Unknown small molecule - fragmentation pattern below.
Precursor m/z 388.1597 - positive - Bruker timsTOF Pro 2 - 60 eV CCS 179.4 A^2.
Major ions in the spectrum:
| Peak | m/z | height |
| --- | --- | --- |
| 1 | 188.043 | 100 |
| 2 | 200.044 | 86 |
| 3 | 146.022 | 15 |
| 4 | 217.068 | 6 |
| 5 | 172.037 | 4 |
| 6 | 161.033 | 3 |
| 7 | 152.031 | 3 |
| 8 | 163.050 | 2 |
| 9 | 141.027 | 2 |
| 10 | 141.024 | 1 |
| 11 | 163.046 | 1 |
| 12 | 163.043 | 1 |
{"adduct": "[M+H]+", "formula": "C16H20F3N5O3", "smiles": "CC(C)(C)OC(=O)NCCC(=O)NCc1nnc2ccc(C(F)(F)F)cn12"}
